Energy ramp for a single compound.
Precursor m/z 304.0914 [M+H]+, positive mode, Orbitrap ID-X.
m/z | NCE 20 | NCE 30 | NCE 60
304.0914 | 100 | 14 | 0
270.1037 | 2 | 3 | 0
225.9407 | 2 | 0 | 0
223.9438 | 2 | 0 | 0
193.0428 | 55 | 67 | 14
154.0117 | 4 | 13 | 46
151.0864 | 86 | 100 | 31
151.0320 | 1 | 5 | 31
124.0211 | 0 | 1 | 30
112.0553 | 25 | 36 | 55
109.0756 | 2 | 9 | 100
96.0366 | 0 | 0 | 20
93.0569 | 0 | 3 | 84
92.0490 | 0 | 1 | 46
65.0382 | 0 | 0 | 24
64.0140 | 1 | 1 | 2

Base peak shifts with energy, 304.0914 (C15H15FN3OS+) first, then 109.0756 (C6H9N2+) at the top of the ramp.
Q: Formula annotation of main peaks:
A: 193.0428 C9H9N2OS+; 154.0117 C7H5FNS+; 151.0864 C8H11N2O+; 151.0320 C7H7N2S+; 112.0553 C6H7FN+; 109.0756 C6H9N2+; 96.0366 C6H5F+; 93.0569 C6H7N+
Q: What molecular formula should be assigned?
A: C15H14FN3OS
Q: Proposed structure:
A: CC(=O)Nc1ccc(NC(=S)Nc2ccc(F)cc2)cc1
Q: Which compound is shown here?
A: N-[4-({[(4-fluorophenyl)amino]carbonothioyl}amino)phenyl]acetamide
